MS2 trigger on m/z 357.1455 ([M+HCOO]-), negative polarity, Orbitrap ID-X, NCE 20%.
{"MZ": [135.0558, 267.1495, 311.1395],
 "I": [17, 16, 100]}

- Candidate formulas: C18H20N2O3 (-0.3 ppm), C10H22ClFN6O2 (-1.2 ppm), C13H21ClN6O (+2.4 ppm), C11H26ClN4O2P (-2.9 ppm), C13H29ClN2S2 (+3.9 ppm); 18 CHNOPSFCl formulas within 5 ppm
- Write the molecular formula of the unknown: C18H20N2O3
- Assign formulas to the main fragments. 311.1395 C18H19N2O3-; 267.1495 C17H19N2O-; 135.0558 C7H7N2O-
- Neutral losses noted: CH2O2 (formic acid from the adduct) to 311.1395
- What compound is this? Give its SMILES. Cc1ncc(C(=O)O)cc1C(=O)NCc1ccc(C(C)C)cc1
